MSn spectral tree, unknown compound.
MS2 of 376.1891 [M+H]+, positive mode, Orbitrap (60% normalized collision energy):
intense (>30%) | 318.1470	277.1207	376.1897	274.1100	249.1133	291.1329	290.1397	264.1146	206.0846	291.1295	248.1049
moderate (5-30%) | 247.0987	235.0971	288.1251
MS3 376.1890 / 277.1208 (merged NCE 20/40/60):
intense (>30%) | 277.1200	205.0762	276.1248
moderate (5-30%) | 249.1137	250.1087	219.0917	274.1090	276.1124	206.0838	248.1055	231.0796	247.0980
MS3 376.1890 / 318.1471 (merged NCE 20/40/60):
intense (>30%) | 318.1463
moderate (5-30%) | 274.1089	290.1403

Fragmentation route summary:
C20H22N7O+, minus C5H9NO gives C15H13N6+
C20H22N7O+, minus C3H6O gives C17H16N7+
What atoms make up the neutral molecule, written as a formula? C20H21N7O
What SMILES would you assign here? CC1COCCN1c1cc(-c2ccnn2C)c2ccnc(-c3ccn[nH]3)c2n1
